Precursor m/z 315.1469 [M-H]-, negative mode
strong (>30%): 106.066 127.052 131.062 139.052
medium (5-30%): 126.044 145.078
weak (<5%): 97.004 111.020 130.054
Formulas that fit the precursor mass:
C15H28Cl2F2 (+1.8 ppm), C16H20N4O3 (+2.0 ppm), C12H24F3N2O2P (+4.5 ppm), C9H25N4O6P (+9.5 ppm); 36 CHNOPSFCl formulas within 10 ppm
Determine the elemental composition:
C16H20N4O3
Fragment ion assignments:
145.078 C9H9N2-, 139.052 C6H7N2O2-, 131.062 C8H7N2-, 130.054 C8H6N2-, 127.052 C5H7N2O2-, 126.044 C5H6N2O2-, 106.066 C7H8N-, 97.004 C3HN2O2-
Resolved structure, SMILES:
CCN1C(=O)C2CN(C(=O)c3cc[nH]c3C3CC3)CCN2C1=O
Instrument:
Bruker timsTOF Pro 2
Which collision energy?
60 eV
CCS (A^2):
178.2
